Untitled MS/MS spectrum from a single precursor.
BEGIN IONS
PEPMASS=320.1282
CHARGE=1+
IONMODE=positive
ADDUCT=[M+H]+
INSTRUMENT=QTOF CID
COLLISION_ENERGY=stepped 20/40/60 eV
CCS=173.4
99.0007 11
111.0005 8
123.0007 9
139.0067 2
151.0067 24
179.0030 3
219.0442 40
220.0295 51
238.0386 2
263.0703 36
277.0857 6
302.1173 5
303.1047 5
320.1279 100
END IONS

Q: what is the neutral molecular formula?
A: C15H18ClN5O
Q: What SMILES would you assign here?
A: N1CCN(C(=O)c2nc(C)n(-c3ccccc3Cl)n2)C(C)C1
